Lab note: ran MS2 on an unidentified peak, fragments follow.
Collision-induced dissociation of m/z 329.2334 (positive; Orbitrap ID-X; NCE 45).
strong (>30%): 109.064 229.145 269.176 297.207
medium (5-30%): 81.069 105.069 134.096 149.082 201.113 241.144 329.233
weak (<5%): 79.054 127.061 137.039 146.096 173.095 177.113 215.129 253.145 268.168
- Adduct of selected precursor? [M+H]+
- Label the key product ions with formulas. 297.207 C18H25N4+; 269.176 C16H21N4+; 241.144 C14H17N4+; 229.145 C13H17N4+; 201.113 C11H13N4+; 149.082 C7H9N4+; 109.064 C7H9O+; 81.069 C6H9+
- Neutral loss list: CH4O (methanol) to 297.207
- Which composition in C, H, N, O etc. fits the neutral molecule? C19H28N4O
- Degree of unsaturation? 8
- Output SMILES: CCn1c(Cc2ccccc2C)nnc1N1CCCC(C)(OC)C1
